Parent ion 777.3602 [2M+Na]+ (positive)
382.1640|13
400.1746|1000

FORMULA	C21H23N5O2
PRECURSOR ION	C42H46N10NaO4+
FRAGMENTS	400.1746 C21H23N5NaO2+
INSTRUMENT	Bruker timsTOF Pro 2
COLLISION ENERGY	20/40/60 eV combined
CCS	279.8
